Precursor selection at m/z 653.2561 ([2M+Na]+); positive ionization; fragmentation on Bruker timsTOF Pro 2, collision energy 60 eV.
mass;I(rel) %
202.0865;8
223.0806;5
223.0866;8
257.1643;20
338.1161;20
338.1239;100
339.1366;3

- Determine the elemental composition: C15H17N5O3
- Sum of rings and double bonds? 10
- SMILES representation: CN(C(=O)C1CC1)c1ccccc1C(=O)NCc1n[nH]c(=O)[nH]1
